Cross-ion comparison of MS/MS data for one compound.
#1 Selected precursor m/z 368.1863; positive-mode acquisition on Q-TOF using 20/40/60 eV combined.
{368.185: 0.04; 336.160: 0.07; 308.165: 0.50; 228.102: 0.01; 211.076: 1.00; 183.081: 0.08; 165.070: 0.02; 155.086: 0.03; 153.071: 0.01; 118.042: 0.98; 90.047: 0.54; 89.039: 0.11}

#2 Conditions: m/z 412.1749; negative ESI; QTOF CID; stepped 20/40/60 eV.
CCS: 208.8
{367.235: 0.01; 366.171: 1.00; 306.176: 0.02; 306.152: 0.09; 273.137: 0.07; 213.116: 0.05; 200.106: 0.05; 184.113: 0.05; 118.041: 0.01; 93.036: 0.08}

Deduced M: 367.1790 from 368.1863 as [M+H]+, 367.1767 from 412.1749 as [M+HCOO]-.
- Molecular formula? C22H25NO4
- Fragment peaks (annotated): from the [M+H]+ precursor, 308.165 C20H22NO2+, 211.076 C14H11O2+, 118.042 C8H6O+, 90.047 C7H6+, 89.039 C7H5+
- Structure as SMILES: COC(=O)C1(NC(=O)c2ccc(COc3ccccc3)cc2)CCCCC1
